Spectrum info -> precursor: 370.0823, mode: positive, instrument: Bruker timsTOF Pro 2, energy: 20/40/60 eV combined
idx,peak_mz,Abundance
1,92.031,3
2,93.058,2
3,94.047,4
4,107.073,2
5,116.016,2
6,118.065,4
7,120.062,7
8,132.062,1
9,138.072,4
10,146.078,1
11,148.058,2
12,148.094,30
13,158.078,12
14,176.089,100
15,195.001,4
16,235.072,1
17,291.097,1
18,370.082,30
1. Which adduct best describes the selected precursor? [M+H]+
2. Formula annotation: C11H17F2N5O3S2
3. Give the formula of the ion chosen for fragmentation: C11H18F2N5O3S2+
4. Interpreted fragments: 176.089 C8H12F2NO+; 158.078 C8H10F2N+; 148.094 C7H12F2N+; 138.072 C8H9FN+; 120.062 C5H8F2N+; 94.047 C3H6F2N+; 92.031 C3H4F2N+
5. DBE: 5
6. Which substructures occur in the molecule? amide, tertiary amine, sulfonamide, piperidine
7. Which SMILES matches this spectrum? CS(=O)(=O)Nc1nnc(NC(=O)C2CCN(CC(F)F)CC2)s1
